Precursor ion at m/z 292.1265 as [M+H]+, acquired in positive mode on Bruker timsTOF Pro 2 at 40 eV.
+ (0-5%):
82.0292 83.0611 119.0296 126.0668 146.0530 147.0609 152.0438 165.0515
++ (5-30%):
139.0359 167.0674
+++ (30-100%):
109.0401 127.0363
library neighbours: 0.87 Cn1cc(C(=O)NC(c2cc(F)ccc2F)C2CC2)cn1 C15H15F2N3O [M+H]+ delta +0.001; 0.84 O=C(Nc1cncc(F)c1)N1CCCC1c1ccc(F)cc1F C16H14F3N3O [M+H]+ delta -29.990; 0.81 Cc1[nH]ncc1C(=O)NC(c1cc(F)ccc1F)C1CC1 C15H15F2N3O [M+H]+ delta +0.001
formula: C15H15F2N3O
fragments: 167.0674 C10H9F2+, 152.0438 C9H6F2+, 147.0609 C10H8F+, 139.0359 C8H5F2+, 127.0363 C7H5F2+, 109.0401 C5H5N2O+
smiles: Cn1cc(C(=O)NCC2(c3ccc(F)cc3F)CC2)cn1
